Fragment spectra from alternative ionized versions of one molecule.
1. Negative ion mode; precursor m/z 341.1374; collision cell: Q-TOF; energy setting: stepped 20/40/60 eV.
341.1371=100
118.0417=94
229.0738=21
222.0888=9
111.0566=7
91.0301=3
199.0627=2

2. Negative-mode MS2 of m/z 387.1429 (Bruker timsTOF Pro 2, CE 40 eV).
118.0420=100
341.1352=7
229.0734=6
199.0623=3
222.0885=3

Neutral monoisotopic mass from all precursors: 342.1447 from 341.1374 as [M-H]-; 342.1447 from 387.1429 as [M+HCOO]-.
- So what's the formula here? C16H18N6O3
- Major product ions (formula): from the [M-H]- precursor, 229.0738 C11H9N4O2-; 222.0888 C10H12N3O3-; 118.0417 C6H4N3-; 111.0566 C5H7N2O-; 91.0301 C5H3N2-
- Deduced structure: CCn1cc(OC2COCC2NC(=O)c2cnn3ccncc23)cn1
